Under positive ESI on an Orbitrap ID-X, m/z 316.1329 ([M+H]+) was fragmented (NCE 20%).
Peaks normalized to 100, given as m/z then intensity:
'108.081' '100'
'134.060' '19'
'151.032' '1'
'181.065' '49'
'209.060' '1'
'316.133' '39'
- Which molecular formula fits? C21H17NO2
- Predicted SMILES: CN(C(=O)Cc1coc2ccc3ccccc3c12)c1ccccc1
